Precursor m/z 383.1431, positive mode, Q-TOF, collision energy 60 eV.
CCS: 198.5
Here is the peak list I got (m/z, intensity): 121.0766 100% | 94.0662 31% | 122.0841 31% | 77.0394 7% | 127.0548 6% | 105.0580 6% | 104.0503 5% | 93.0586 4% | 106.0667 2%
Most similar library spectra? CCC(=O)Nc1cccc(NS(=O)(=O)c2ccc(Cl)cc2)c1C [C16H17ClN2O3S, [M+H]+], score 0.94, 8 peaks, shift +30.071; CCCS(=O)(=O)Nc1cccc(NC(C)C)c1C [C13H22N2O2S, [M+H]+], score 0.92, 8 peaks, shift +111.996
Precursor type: [M+H]+
Formula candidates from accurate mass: C21H20ClFN4 (-0.6 ppm), C21H22N2O3S (+1.9 ppm), C19H19FN6S (-4.6 ppm), C8H22Cl2F2N10O (+9.2 ppm), C18H32Cl2S2 (+9.4 ppm); 126 CHNOPSFCl formulas within 10 ppm
Neutral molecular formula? C21H22N2O3S
Assign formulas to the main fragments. 122.0841 C7H10N2+; 121.0766 C7H9N2+; 77.0394 C6H5+
Diagnostic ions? 77.0394 = phenyl
Total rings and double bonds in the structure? 12
What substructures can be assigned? amide, aniline nitrogen, sulfonamide, benzene ring
Give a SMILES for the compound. CCCC(=O)Nc1cccc(NS(=O)(=O)c2ccc3ccccc3c2)c1C
Identity: N-[2-methyl-3-(naphthalene-2-sulfonamido)phenyl]butanamide
